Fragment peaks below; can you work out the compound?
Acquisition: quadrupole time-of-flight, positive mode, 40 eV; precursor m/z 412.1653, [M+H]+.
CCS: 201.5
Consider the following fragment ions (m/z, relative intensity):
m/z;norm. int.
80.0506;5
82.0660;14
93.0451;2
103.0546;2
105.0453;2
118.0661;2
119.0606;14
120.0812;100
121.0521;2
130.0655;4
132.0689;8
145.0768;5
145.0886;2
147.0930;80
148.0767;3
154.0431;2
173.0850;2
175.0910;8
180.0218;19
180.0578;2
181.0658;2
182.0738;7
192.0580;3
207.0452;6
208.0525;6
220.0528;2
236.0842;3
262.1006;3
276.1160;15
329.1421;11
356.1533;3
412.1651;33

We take [M+H]+, so the intact neutral weighs 412.1653 - 1.0073 = 411.1580 Da.
Accurate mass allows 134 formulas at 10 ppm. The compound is C20H22ClN7O (+1.4 ppm, 13 rings plus double bonds).
The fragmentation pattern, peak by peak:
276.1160 C16H19ClNO+, loss of C4H4N6
180.0218 C9H7ClNO+, loss of C11H16N6
120.0812 C8H10N+, loss of C12H13ClN6O
119.0606 C7H7N2+, loss of C13H16ClN5O
82.0660 C5H8N+, loss of C15H15ClN6O
Interpreted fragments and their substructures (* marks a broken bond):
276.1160 *CCC(CC*)C(=O)N1CCCc2ccc(Cl)c(C)c21
82.0660 *C1CCN(*)CC1
Best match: Cc1c(Cl)ccc2c1N(C(=O)C1CCN(c3ccc4nnnn4n3)CC1)CCC2 [C20H22ClN7O]
